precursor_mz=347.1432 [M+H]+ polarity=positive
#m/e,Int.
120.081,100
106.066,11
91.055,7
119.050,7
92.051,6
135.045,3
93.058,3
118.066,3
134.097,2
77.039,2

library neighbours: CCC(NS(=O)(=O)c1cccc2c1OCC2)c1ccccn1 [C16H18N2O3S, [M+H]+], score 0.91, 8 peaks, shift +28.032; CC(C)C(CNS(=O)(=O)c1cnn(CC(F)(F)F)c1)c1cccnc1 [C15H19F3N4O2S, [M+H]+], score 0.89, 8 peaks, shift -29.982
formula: C18H22N2O3S
fragments: 120.081 C8H10N+, 106.066 C7H8N+, 91.055 C7H7+
rdbe: 9
name: N-[3-methyl-2-(pyridin-3-yl)butyl]-2,3-dihydro-1-benzofuran-5-sulfonamide
smiles: CC(C)C(CNS(=O)(=O)c1ccc2c(c1)CCO2)c1cccnc1
instrument: Bruker timsTOF Pro 2
collision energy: 60 eV
ccs: 185.1
